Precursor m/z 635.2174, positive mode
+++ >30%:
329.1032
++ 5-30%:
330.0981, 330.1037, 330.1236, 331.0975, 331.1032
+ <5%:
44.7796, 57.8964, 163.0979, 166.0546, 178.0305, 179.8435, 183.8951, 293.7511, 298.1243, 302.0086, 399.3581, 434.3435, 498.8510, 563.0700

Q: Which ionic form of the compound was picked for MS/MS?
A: [2M+Na]+
Q: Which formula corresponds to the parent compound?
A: C16H19ClN2O2
Q: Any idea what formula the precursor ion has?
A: C32H38Cl2N4NaO4+
Q: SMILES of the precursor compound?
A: CC(=O)N1CCC(C)(C(=O)N2CCc3c(Cl)cccc32)C1
Q: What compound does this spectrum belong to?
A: 1-[3-(4-chloro-2,3-dihydro-1H-indole-1-carbonyl)-3-methylpyrrolidin-1-yl]ethan-1-one
Q: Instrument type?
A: Bruker timsTOF Pro 2
Q: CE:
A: 20 eV
Q: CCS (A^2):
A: 286.4
